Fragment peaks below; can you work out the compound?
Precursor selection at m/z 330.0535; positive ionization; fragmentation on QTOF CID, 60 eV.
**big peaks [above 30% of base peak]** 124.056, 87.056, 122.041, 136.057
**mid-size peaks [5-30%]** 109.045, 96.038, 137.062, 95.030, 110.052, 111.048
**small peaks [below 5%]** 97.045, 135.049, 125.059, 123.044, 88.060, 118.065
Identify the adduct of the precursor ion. [M+H]+
Neutral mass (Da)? 329.0457
What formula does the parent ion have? C10H12F4N3O3S+
Can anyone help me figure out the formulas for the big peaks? 122.041 C7H5FN+, 97.045 C6H6F+, 95.030 C6H4F+, 87.056 C3H7N2O+
Propose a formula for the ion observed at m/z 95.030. C6H4F+
What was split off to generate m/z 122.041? C3H7F3N2O3S
Deduce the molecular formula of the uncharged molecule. C10H11F4N3O3S
How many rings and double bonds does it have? 5
Which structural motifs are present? sulfone; aniline nitrogen; urea; benzene ring; trifluoromethyl; aryl fluoride
2D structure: NC(=O)NCCNc1ccc(F)cc1S(=O)(=O)C(F)(F)F
